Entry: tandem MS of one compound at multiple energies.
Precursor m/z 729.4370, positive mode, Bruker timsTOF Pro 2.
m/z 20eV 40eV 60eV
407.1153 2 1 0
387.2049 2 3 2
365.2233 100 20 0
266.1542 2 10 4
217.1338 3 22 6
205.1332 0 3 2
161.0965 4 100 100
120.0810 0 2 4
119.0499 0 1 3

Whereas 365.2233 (C23H29N2O2+) is the most intense fragment under gentle conditions, 161.0965 (C11H13O+) prevails under harsh ones.
Adduct: [2M+H]+
Fragments: 365.2233 C23H29N2O2+; 217.1338 C13H17N2O+; 161.0965 C11H13O+
Formula: C23H28N2O2
Name: 1-[(3-{[(2,2-dimethyl-2,3-dihydro-1-benzofuran-7-yl)methyl]amino}phenyl)methyl]piperidin-2-one
Smiles: CC1(C)Cc2cccc(CNc3cccc(CN4CCCCC4=O)c3)c2O1
